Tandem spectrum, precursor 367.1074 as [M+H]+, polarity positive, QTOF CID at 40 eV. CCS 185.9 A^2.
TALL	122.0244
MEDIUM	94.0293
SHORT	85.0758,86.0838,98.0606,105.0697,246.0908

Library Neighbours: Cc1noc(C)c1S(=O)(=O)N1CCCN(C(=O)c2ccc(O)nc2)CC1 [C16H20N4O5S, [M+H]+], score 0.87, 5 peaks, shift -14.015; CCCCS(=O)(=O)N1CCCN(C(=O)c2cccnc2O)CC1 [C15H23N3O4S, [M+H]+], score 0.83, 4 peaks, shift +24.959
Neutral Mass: 366.0998
Formula: C15H18N4O5S
Fragments: 246.0908 C9H16N3O3S+; 122.0244 C6H4NO2+; 98.0606 C5H8NO+; 94.0293 C5H4NO+; 85.0758 C4H9N2+
Smiles: Cc1noc(C)c1S(=O)(=O)N1CCN(C(=O)c2ccc(O)nc2)CC1
